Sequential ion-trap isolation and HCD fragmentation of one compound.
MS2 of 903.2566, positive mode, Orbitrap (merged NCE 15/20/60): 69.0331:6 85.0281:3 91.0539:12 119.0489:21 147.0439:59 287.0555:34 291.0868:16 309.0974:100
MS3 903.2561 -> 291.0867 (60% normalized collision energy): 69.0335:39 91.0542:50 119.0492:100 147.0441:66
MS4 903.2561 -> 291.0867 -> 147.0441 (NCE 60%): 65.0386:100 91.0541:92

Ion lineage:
C42H47O22+ -(C27H32O16)-> C15H15O6+ -(C6H8O4)-> C9H7O2+
{"adduct": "[M+H]+", "formula": "C42H46O22", "class": "Phenylpropanoids and polyketides > Flavonoids > Flavonoid glycosides", "smiles": "CC1OC(OC2C(Oc3c(-c4ccc(O)cc4)oc4cc(OC5OC(CO)C(O)C(O)C5OC(=O)C=Cc5ccc(O)cc5)cc(O)c4c3=O)OC(CO)C(O)C2O)C(O)C(O)C1O"}
